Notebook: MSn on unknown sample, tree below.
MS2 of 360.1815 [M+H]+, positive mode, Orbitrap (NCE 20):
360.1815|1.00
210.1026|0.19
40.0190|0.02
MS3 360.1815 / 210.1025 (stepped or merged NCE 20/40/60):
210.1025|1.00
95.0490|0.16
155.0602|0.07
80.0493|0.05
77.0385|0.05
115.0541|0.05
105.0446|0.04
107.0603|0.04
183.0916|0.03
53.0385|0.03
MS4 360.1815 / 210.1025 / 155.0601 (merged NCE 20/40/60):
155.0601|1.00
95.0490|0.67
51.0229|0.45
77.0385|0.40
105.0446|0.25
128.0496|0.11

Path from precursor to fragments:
C21H22N5O+, minus C8H10N2O gives C13H12N3+, minus C3H5N gives C10H7N2+
FORMULA	C21H21N5O
SMILES	CN(C(=O)Cc1cccnc1)C1CN(c2ccc(-c3ccccc3)nn2)C1
